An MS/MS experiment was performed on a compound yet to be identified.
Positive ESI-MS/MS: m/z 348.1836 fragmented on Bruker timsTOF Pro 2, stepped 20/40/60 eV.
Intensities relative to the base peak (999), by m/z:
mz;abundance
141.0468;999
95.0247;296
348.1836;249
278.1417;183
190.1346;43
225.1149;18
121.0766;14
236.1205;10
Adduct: [M+H]+
Formula: C17H22FN5O2
Smiles: CC(C)c1nnc(C23CCC2CCN3C(=O)c2cnn(CCF)c2)o1
